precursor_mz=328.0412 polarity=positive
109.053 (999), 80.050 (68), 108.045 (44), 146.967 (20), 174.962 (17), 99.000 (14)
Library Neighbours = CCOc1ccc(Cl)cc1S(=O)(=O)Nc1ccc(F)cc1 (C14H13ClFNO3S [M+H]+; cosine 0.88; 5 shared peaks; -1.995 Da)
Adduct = [M+H]+
Candidate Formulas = C14H14ClNO4S (+2.2 ppm), C14H15Cl2N3S (-7.5 ppm), C9H8F3N3O7 (+7.6 ppm); 90 CHNOPSFCl formulas within 10 ppm
Formula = C14H14ClNO4S
Precursor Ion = C14H15ClNO4S+
Smiles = CCOc1ccc(Cl)cc1S(=O)(=O)Nc1ccccc1O
Instrument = Bruker timsTOF Pro 2
Collision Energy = 40 eV
Ccs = 167.7
